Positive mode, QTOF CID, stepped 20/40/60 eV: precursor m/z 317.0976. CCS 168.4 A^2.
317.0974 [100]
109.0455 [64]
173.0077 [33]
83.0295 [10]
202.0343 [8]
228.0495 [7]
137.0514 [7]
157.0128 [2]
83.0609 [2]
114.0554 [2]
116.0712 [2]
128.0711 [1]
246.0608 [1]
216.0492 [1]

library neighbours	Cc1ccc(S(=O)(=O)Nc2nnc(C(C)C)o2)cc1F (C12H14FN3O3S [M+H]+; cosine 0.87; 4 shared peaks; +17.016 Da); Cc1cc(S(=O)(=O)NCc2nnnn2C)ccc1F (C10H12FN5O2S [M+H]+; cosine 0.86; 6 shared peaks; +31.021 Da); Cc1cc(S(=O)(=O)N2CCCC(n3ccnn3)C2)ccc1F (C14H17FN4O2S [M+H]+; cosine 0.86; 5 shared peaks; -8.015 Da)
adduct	[M+H]+
neutral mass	316.0893
candidate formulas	C13H17FN2O4S (+3.2 ppm), C9H16N8OS2 (+4.7 ppm), C11H20ClF2N2O2P (-5.0 ppm), C8H15F3N6O2S (-8.2 ppm), C8H20N4O5S2 (+8.9 ppm); 66 CHNOPSFCl formulas within 10 ppm
formula	C13H17FN2O4S
fragments	202.0343 C8H9FNO2S+; 173.0077 C7H6FO2S+; 109.0455 C7H6F+
groups	amide; methoxy; sulfonamide; benzene ring; aryl fluoride
smiles	COCC(=O)NC1CN(S(=O)(=O)c2ccc(F)c(C)c2)C1
